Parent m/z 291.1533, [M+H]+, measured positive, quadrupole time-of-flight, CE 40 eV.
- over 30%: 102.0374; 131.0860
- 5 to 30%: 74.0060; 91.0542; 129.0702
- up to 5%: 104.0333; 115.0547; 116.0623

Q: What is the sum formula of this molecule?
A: C16H22N2OS
Q: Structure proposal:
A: CC1CC(NC(=O)CC2CSCCN2)c2ccccc21
